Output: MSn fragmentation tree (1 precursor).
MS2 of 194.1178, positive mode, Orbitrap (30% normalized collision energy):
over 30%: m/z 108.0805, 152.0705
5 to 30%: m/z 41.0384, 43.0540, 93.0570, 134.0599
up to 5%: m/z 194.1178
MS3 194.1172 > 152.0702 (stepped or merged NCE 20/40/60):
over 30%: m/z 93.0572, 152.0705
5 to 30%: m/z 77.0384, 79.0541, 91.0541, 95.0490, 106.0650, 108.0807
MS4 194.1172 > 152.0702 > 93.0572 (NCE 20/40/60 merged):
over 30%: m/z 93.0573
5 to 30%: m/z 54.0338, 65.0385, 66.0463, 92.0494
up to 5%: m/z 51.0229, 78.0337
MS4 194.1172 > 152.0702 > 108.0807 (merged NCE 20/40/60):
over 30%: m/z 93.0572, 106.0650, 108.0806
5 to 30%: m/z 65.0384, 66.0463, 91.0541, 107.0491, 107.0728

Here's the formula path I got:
C11H16NO2+ -(C3H6)-> C8H10NO2+ -(C2H3O2)-> C6H7N+
C11H16NO2+ -(C3H6)-> C8H10NO2+ -(CO2)-> C7H10N+
Adduct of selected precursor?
[M+H]+
Molecular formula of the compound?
C11H15NO2
Write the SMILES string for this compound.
Cc1c(NC(C)C)cccc1C(=O)O
